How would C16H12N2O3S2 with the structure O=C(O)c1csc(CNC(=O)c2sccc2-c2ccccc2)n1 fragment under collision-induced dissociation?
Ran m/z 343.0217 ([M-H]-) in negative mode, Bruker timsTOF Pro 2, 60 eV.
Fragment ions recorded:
peak 70.983 I=0.09
peak 71.991 I=0.04
peak 90.036 I=0.04
peak 110.999 I=0.06
peak 111.003 I=0.24 C4H3N2S-
peak 112.011 I=0.05 C4H4N2S-
peak 133.012 I=1.00
peak 159.028 I=0.72 C10H7S-
peak 166.062 I=0.06
peak 166.067 I=0.29
peak 196.026 I=0.06
peak 226.031 I=0.04
